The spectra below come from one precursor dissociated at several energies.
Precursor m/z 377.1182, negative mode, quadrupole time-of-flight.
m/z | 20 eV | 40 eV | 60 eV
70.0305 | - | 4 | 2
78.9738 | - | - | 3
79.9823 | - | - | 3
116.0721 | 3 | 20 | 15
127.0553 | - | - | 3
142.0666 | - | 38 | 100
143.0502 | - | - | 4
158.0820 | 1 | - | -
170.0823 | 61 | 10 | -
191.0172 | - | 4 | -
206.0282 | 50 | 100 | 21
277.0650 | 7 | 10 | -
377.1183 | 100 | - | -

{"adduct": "[M-H]-", "formula": "C18H22N2O5S", "smiles": "CC(C)(CNC(=O)CCNS(=O)(=O)c1ccc2ccccc2c1)C(=O)O"}
